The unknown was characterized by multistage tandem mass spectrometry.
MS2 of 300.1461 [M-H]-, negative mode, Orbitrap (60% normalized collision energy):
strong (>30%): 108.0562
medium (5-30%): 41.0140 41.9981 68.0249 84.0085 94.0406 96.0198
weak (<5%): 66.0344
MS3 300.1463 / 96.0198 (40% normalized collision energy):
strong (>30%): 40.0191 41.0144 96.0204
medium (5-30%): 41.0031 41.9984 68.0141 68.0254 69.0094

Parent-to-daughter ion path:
C15H18N5O2-, minus C12H16N2O gives C3H2N3O-
formula	C15H19N5O2
smiles	CCc1cnccc1C(=O)NCC1CCC(c2ncn[nH]2)O1
